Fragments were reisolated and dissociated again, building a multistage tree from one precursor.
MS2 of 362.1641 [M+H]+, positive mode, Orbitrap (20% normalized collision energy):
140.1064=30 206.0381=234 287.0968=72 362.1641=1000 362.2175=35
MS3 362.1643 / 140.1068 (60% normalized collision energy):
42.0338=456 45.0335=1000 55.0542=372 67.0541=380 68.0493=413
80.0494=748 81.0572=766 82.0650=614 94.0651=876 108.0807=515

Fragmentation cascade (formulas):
C17H24N5O2S+, minus C9H10N4OS gives C8H14NO+
Q: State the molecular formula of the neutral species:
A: C17H23N5O2S
Q: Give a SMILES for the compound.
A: CCc1csc(-n2cc(C(=O)N3CCC4OCCN(C)C4C3)cn2)n1
